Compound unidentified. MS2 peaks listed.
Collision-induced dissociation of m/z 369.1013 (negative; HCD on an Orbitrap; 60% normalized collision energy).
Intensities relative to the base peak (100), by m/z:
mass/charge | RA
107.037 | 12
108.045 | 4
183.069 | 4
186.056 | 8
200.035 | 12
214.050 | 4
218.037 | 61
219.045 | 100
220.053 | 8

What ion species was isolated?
[M-H]-
What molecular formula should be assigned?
C20H19ClN2O3
Molecule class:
Benzenoids > Benzene and substituted derivatives > Anilides
Can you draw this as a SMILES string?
COc1ccc(NC(=O)c2ccc(NC3=C(C)C(=O)CC3)c(Cl)c2)cc1
